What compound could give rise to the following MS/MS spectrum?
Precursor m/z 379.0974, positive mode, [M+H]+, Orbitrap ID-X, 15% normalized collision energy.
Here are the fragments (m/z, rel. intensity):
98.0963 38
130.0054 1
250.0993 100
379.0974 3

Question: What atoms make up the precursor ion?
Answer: C19H21Cl2N2O2+
Question: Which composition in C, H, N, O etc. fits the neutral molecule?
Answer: C19H20Cl2N2O2
Question: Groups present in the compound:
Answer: amide, benzene ring, pyridine, piperidine, aryl chloride
Question: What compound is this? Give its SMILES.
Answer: O=C(Cc1ccccc1Cl)N1CCC(COc2ccncc2Cl)CC1
Question: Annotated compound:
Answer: 2-(2-chlorophenyl)-1-(4-{[(3-chloropyridin-4-yl)oxy]methyl}piperidin-1-yl)ethan-1-one
